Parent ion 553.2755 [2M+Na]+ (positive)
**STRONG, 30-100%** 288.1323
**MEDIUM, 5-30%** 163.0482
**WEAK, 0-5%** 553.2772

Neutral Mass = 265.1426
Formula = C13H19N3O3
Precursor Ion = C26H38N6NaO6+
Groups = carboxylic acid, amide, piperidine, pyrazole
Name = 1-(1,5-dimethyl-1H-pyrazole-3-carbonyl)-3-methylpiperidine-2-carboxylic acid
Smiles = Cc1cc(C(=O)N2CCCC(C)C2C(=O)O)nn1C
Instrument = Bruker timsTOF Pro 2
Collision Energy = 20 eV
Ccs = 229.3
